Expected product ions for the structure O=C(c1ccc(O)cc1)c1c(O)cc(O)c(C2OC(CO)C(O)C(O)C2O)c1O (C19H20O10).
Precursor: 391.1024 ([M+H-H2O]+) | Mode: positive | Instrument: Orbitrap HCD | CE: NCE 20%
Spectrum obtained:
(313.071, 100)
(325.071, 69)
(271.061, 60)
(355.082, 29)
(259.061, 29)
(373.093, 23)
(261.040, 22)
(219.029, 20)
